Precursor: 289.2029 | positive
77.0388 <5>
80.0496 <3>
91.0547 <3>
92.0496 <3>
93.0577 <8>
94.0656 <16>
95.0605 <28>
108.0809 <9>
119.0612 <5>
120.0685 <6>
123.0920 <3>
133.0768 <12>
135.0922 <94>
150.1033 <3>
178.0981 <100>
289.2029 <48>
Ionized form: [M+H]+
Formulas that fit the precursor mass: C16H24N4O (+2.1 ppm), C16H32S2 (+3.7 ppm), C11H24F4N4 (+6.6 ppm), C15H28O5 (+6.8 ppm); 9 CHNOPSFCl formulas within 10 ppm
Molecular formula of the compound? C16H24N4O
Identify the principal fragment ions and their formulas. 178.0981 C9H12N3O+; 135.0922 C8H11N2+; 133.0768 C8H9N2+; 95.0605 C5H7N2+; 94.0656 C6H8N+
Groups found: urea; pyrrolidine; pyrazole
Output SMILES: Cn1cc(C2CCN(C(=O)NCC3(C4CC4)CC3)C2)cn1
MS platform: Bruker timsTOF Pro 2
Collision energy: stepped 20/40/60 eV
Collision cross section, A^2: 172.3
